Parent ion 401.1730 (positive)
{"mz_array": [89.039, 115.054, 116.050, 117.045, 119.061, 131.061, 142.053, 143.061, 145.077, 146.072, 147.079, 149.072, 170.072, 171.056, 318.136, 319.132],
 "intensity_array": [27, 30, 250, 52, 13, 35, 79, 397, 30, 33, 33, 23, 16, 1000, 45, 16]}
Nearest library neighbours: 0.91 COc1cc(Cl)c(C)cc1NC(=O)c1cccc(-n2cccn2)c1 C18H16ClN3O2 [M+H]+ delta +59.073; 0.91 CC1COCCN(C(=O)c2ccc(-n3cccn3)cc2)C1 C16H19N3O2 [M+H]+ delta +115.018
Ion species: [M+H]+
Elemental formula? C22H20N6O2
Determine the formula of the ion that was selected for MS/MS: C22H21N6O2+
Fragment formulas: 171.056 C10H7N2O+, 145.077 C9H9N2+, 143.061 C9H7N2+, 142.053 C9H6N2+
Structure, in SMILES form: CC(=O)Nc1cc(C)nn1-c1ccc(NC(=O)c2ccc(-n3cccn3)cc2)cc1
Which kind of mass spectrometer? Bruker timsTOF Pro 2
Energy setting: 60 eV
Collision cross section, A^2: 211.5
